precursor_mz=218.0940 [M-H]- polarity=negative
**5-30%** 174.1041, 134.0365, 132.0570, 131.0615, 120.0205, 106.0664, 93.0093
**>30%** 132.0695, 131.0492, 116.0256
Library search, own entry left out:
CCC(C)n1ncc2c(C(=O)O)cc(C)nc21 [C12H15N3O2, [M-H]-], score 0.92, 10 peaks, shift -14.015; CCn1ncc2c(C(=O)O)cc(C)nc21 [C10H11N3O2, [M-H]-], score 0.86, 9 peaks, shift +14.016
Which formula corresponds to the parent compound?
C11H13N3O2
MS2 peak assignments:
174.1041 C10H12N3-, 134.0365 C6H4N3O-, 116.0256 C6H2N3-
Annotated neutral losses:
CO2 (carbon dioxide) to 174.1041
Elucidated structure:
Cc1cc(C(=O)O)c2cnn(C(C)C)c2n1
Identity:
1-Isopropyl-6-methyl-1H-pyrazolo[3,4-b]pyridine-4-carboxylic acid
Which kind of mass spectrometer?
Orbitrap ID-X
Which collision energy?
NCE 60%
